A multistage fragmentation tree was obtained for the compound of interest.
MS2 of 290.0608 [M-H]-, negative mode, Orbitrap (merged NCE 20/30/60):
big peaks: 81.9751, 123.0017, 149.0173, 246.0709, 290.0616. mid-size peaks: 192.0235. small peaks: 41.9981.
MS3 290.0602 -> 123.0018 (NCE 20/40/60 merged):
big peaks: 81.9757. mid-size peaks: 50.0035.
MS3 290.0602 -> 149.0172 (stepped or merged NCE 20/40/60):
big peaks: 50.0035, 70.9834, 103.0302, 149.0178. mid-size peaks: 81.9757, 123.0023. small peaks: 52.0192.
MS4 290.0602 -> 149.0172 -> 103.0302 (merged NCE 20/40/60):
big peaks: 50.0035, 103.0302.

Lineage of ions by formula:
C13H12N3O3S- -(C6H7NO3)-> C7H5N2S- -(CH2S)-> C6H3N2-
- State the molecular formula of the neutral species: C13H13N3O3S
- Structure, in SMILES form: Cc1nsc2ncc(C(=O)N3CCC(C(=O)O)C3)cc12
- Annotated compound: 1-{3-methyl-[1,2]thiazolo[5,4-b]pyridine-5-carbonyl}pyrrolidine-3-carboxylic acid
